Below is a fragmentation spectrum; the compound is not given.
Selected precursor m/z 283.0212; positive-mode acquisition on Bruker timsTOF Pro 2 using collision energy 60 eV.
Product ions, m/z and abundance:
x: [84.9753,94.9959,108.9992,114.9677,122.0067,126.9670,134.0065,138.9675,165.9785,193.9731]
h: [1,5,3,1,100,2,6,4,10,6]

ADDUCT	[M+H]+
NEUTRAL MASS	282.0133
FRAGMENTS	193.9731 C8H4NOS2+; 165.9785 C7H4NS2+
FORMULA	C11H10N2O3S2
RDBE	8
SMILES	COC(=O)CNC(=O)c1csc(-c2cccs2)n1
